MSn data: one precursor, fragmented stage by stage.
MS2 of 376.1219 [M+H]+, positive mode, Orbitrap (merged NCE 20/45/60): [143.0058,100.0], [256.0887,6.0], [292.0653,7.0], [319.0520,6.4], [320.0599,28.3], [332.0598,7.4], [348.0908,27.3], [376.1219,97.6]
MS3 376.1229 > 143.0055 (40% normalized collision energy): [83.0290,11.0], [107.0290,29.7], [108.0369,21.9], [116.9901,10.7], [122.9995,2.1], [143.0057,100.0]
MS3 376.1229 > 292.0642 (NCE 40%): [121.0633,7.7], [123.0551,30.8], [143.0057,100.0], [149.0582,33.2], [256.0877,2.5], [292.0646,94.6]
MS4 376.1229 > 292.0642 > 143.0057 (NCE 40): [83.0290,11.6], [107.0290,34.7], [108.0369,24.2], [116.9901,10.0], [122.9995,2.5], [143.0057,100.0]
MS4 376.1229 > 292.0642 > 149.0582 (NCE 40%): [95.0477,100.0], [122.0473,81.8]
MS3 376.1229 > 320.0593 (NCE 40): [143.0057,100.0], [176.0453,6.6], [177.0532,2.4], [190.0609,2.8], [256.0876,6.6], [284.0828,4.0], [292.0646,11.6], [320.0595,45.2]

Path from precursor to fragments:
C19H20ClFN3O2+ -(C12H15N3O2)-> C7H5ClF+
C19H20ClFN3O2+ -(C5H8O)-> C14H12ClFN3O+ -(C7H7N3O)-> C7H5ClF+
C19H20ClFN3O2+ -(C4H8)-> C15H12ClFN3O2+
1. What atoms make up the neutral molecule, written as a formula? C19H19ClFN3O2
2. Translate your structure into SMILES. C(Nc1ncnc2cc(OCC)c(OCC)cc12)c1c(F)cccc1Cl
